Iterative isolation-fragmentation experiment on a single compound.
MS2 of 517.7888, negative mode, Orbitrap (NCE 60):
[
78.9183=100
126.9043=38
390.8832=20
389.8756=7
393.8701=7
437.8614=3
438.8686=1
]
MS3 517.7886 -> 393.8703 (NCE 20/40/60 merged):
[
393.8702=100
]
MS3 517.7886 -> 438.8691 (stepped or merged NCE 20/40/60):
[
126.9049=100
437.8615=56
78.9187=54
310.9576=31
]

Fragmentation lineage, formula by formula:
C15H7Br2INO2- -(CHBrO2)-> C14H6BrIN-
C15H7Br2INO2- -(Br)-> C15H7BrINO2-
1. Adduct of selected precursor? [M-H]-
2. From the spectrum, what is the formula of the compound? C15H8Br2INO2
3. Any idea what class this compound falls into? Indoles and derivatives / Indolines
4. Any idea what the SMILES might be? O=C1Nc2ccc(I)cc2C1=Cc1cc(Br)c(O)c(Br)c1
